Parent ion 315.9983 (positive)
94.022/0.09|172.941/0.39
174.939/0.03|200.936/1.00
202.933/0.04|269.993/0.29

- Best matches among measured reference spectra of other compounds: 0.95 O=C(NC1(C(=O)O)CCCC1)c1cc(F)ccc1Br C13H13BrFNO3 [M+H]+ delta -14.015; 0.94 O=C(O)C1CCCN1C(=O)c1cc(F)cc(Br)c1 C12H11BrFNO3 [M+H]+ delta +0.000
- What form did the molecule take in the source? [M+H]+
- Suggest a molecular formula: C12H11BrFNO3
- What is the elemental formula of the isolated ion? C12H12BrFNO3+
- Note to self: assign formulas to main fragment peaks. 269.993 C11H10BrFNO+; 200.936 C7H3BrFO+; 172.941 C6H3BrF+; 94.022 C6H3F+
- What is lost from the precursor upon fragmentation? CH2O2 (formic acid (or H2O + CO)) to 269.993
- Connectivity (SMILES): O=C(NC1(C(=O)O)CCC1)c1cc(F)ccc1Br
- Name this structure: 1-(2-bromo-5-fluorobenzamido)cyclobutane-1-carboxylic acid
- MS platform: Bruker timsTOF Pro 2
- CE: stepped 20/40/60 eV
- Collision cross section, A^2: 154.0
